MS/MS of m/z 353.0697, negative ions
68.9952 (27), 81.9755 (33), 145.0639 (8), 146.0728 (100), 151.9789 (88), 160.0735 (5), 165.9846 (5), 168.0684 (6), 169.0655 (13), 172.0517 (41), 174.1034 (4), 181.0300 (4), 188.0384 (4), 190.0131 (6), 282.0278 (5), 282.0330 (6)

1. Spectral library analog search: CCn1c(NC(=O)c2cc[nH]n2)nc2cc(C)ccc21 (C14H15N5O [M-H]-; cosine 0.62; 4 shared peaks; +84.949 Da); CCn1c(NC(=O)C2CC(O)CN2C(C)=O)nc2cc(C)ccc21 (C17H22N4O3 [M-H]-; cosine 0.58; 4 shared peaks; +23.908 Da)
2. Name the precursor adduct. [M-H]-
3. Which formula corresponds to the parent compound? C15H13F3N4OS
4. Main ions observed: 174.1034 C10H12N3-, 172.0517 C9H6N3O-, 151.9789 C4HF3NS-, 146.0728 C8H8N3-, 81.9755 C3NS-, 68.9952 CF3-
5. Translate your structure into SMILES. CCn1c(NC(=O)c2csc(C(F)(F)F)n2)nc2cc(C)ccc21
6. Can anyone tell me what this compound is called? N-(1-ethyl-5-methyl-1H-1,3-benzodiazol-2-yl)-2-(trifluoromethyl)-1,3-thiazole-4-carboxamide
7. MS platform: Bruker timsTOF Pro 2
8. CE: 60 eV
9. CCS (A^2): 181.7
